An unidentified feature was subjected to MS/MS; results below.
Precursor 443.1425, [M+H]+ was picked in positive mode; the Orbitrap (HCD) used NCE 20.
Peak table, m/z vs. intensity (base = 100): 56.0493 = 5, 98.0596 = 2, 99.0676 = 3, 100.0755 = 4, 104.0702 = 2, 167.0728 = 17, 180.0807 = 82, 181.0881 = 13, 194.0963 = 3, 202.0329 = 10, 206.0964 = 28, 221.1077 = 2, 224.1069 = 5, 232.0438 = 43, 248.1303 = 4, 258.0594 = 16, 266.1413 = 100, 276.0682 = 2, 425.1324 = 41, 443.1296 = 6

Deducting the [M+H]+ adduct from the precursor gives 443.1425 - 1.0073 = 442.1352 Da.
134 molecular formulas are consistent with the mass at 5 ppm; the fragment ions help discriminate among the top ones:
C17H24FN6O3PS 0.0 ppm, 100%
C20H21F3N2O6 +0.1 ppm, 100%
C18H18N8O6 +0.7 ppm, 100%
C16H20F2N8O3S +1.2 ppm, 100%
C23H23FN2O4S -2.3 ppm, 100%
Peak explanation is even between C23H23FN2O4S and C18H18N8O6. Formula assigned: C23H23FN2O4S (-2.3 ppm, RDBE 13).
Assign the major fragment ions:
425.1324 C23H22FN2O3S+, loss of water (H2O)
258.0594 C11H13FNO3S+, loss of C12H11NO
232.0438 C9H11FNO3S+, loss of C14H13NO
224.1069 C15H14NO+, loss of C8H10FNO3S
206.0964 C15H12N+, loss of C8H12FNO4S
202.0329 C8H9FNO2S+, loss of C15H15NO2
180.0807 C13H10N+, loss of C10H14FNO4S
100.0755 C5H10NO+, loss of C18H14FNO3S
56.0493 C3H6N+, loss of C20H18FNO4S
Q: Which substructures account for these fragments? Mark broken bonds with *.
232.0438 *CN(CCO)S(=O)(=O)c1ccc(F)cc1
224.1069 *CC(O)Cn1c2ccccc2c2ccccc21
206.0964 *CC(*)Cn1c2ccccc2c2ccccc21
180.0807 *Cn1c2ccccc2c2ccccc21
Best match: O=S(=O)(c1ccc(F)cc1)N(CCO)CC(O)Cn1c2ccccc2c2ccccc21 [C23H23FN2O4S]
